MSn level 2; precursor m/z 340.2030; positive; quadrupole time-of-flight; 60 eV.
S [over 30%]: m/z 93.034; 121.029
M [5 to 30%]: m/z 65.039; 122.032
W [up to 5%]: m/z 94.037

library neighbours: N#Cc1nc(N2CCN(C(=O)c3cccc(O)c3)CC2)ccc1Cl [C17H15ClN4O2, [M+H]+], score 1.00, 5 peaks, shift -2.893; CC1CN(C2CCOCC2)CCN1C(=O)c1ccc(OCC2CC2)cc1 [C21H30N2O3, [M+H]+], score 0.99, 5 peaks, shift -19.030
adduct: [M+H]+
candidate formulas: C20H25N3O2 (+3.1 ppm), C17H29ClF3N (+4.9 ppm), C15H25F4N3O (+6.9 ppm), C25H25N (-8.8 ppm); 27 CHNOPSFCl formulas within 10 ppm
formula: C20H25N3O2
precursor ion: C20H26N3O2+
smiles: C1CC1COc1ccc(C(=O)N2CCCC(c3cc(C)[nH]n3)C2)cc1
